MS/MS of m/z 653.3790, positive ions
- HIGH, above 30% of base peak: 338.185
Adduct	[2M+Na]+
Formula	C18H25N3O2
Precursor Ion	C36H50N6NaO4+
Fragments	338.185 C18H25N3NaO2+
Instrument	Bruker timsTOF Pro 2
Collision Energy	20 eV
Ccs	252.7
